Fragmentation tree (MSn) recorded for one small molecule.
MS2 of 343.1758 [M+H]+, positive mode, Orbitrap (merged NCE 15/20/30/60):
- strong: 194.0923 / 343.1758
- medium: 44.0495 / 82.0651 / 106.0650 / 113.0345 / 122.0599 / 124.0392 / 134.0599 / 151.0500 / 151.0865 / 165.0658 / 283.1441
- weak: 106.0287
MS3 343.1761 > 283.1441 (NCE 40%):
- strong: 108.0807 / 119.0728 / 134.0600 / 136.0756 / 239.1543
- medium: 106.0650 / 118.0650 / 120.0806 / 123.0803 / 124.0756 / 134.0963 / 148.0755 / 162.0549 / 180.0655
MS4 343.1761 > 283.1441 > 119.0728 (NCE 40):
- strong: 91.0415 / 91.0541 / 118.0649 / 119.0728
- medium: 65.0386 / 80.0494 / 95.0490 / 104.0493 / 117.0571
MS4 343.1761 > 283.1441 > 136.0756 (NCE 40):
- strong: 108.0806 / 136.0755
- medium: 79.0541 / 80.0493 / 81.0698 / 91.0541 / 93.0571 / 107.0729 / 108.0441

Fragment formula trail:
C18H23N4O3+ -(CH4N2O)-> C17H19N2O2+ -(C9H10NO2)-> C8H9N+
C18H23N4O3+ -(CH4N2O)-> C17H19N2O2+ -(C9H9NO)-> C8H10NO+
Molecular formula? C18H22N4O3
Structure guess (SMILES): Cc1cc(C)cc(NC(=O)CN2CCC(c3cc(=O)[nH]c(=O)[nH]3)C2)c1
